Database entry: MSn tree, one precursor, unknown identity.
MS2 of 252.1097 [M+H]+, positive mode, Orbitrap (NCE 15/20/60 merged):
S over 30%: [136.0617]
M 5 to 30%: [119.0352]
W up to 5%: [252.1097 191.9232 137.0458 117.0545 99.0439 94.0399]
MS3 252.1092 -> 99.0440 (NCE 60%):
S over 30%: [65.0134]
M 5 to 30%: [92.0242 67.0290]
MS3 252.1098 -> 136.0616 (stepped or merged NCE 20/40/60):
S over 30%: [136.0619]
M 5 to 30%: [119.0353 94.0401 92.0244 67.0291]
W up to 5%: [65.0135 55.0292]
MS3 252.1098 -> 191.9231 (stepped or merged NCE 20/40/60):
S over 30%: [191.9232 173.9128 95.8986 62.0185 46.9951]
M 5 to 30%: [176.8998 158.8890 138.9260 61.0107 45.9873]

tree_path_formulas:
C10H14N5O3+ -(C5H7N5O)-> C5H7O2+
C10H14N5O3+ -(C5H8O3)-> C5H6N5+
{"formula": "C10H13N5O3", "smiles": "Nc1ncnc2c1ncn2C1CC(O)C(CO)O1", "name": "2'-deoxyadenosine"}
